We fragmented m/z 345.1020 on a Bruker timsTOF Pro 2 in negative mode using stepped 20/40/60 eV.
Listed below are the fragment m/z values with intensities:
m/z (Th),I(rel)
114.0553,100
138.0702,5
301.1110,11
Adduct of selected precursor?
[M-H]-
exact_mass_neutral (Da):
346.1100
Precursor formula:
C16H17N4O3S-
Formula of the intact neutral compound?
C16H18N4O3S
Key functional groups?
carboxylic acid, urea, benzene ring, pyrrolidine
Can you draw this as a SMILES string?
Cc1ccc(Cc2nnc(NC(=O)N3CCC(C(=O)O)C3)s2)cc1
